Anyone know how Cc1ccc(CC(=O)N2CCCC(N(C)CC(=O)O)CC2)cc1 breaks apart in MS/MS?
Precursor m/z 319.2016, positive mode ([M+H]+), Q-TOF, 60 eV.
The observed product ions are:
above 30% of base peak at m/z 98.0971 [C6H12N+], 105.0709 [C8H9+].
5-30% at m/z 77.0394 [C6H5+], 79.0555 [C6H7+], 103.0550 [C8H7+].
below 5% at m/z 81.0705 [C6H9+].
